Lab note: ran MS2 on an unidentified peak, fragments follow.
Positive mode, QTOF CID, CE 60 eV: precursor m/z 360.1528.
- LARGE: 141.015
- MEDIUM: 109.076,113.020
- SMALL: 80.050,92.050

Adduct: [M+H]+
Neutral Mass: 359.1445
Precursor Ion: C19H20F2N3O2+
Formula: C19H19F2N3O2
Smiles: O=C(NCc1cccnc1)C1CCN(C(=O)c2ccc(F)cc2F)CC1
Name: 1-(2,4-difluorobenzoyl)-N-[(pyridin-3-yl)methyl]piperidine-4-carboxamide
